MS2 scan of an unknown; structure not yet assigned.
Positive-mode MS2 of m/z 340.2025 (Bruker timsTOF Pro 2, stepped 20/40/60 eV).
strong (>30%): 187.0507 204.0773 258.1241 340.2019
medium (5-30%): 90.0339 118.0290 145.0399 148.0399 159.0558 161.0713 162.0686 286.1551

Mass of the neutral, [M+H]+ basis: 340.2025 - 1.0073 = 339.1952 Da
Within 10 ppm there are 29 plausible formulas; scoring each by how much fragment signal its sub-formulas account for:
C13H25N9S -0.4 ppm, 85%
C20H25N3O2 +1.6 ppm, 100%
C15H26ClN7 +4.1 ppm, 95%
Fragment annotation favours C20H25N3O2, with a +1.6 ppm error and RDBE of 10.
Reading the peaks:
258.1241 C14H16N3O2+, loss of C6H10
204.0773 C10H10N3O2+, loss of C10H16
187.0507 C10H7N2O2+, loss of C10H19N
159.0558 C9H7N2O+, loss of C11H19NO
90.0339 C6H4N+, loss of C14H22N2O2
Proposed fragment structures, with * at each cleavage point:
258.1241 *N(CC1CC1)C(=O)c1cccc(-c2nnc(C)o2)c1
204.0773 *N(*)C(=O)c1cccc(-c2nnc(C)o2)c1
187.0507 *C(=O)c1cccc(-c2nnc(C)o2)c1
159.0558 *c1cccc(-c2nnc(C)o2)c1
Final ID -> Cc1nnc(-c2cccc(C(=O)N(CC3CC3)C3CCCCC3)c2)o1 | C20H25N3O2
